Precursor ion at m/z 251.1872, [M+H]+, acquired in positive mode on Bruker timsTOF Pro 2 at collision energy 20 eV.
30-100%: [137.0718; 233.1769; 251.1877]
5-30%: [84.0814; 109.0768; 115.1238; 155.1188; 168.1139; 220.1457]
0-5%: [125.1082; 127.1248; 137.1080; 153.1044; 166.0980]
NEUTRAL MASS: 250.1794
PRECURSOR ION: C13H23N4O+
FRAGMENTS: 233.1769 C13H21N4+; 220.1457 C12H18N3O+; 168.1139 C8H14N3O+; 155.1188 C8H15N2O+; 137.0718 C7H9N2O+; 115.1238 C6H15N2+; 109.0768 C6H9N2+; 84.0814 C5H10N+
NEUTRAL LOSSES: H2O (water) to 233.1769, CH5N (methylamine) to 220.1457
DIAGNOSTIC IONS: 84.0814 = tetrahydropyridinium (piperidine type)
FORMULA: C13H22N4O
RDBE: 5
GROUPS: amide; secondary amine; piperidine; pyrazole
SMILES: CNC1CCCN(C(=O)Cn2nc(C)cc2C)C1
